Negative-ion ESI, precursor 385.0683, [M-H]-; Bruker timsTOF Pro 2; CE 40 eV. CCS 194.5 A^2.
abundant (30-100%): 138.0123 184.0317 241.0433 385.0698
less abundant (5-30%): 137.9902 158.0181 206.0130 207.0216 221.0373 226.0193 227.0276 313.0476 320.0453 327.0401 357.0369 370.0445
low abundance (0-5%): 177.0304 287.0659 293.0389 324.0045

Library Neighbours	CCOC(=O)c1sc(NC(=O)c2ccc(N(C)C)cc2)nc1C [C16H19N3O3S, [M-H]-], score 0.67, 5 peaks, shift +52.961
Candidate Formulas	C16H16F2N2O5S (+2.0 ppm), C16H23Cl2F2O2P (-6.5 ppm), C10H21F3N2O6S2 (-9.7 ppm); 197 CHNOPSFCl formulas within 10 ppm
Formula	C16H16F2N2O5S
Precursor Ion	C16H15F2N2O5S-
Smiles	CCOC(=O)c1sc(NC(=O)c2ccc(OC(F)F)c(OC)c2)nc1C
